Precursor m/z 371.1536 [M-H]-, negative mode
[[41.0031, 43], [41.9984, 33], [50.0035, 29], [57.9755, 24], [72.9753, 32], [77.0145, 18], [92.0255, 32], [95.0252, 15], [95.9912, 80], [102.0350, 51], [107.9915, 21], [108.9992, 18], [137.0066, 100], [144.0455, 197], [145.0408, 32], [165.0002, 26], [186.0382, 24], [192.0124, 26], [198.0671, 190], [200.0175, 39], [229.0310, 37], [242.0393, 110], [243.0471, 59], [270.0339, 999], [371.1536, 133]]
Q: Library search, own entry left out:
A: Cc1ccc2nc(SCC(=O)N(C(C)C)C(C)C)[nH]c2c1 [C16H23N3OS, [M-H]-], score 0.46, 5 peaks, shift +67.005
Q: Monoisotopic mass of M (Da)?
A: 372.1620
Q: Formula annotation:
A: C19H24N4O2S
Q: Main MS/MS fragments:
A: 270.0339 C13H8N3O2S-, 242.0393 C12H8N3OS-, 198.0671 C11H8N3O-
Q: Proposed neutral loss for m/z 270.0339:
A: C6H15N
Q: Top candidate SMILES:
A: CC(C)N(C(=O)CSc1ccc(NC(=O)c2ccccc2)nn1)C(C)C
Q: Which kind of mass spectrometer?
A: Orbitrap ID-X, MSn scans merged into one pseudo-MS2
Q: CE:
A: merged NCE 20/30/40/60
